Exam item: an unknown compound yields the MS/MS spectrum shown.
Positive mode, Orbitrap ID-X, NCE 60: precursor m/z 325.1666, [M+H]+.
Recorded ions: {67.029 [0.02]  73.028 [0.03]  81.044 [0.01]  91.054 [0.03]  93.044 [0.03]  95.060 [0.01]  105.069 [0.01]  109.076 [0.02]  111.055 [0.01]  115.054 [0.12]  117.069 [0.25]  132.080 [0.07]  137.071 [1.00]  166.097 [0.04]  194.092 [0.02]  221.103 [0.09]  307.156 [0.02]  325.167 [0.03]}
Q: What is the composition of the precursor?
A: C18H21N4O2+
Q: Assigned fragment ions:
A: 221.103 C10H13N4O2+; 117.069 C9H9+; 115.054 C9H7+
Q: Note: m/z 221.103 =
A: C10H13N4O2+
Q: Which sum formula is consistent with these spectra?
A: C18H20N4O2
Q: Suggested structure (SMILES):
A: O=C(c1cc(N2CCOCC2)ncn1)N1CCc2ccccc2C1
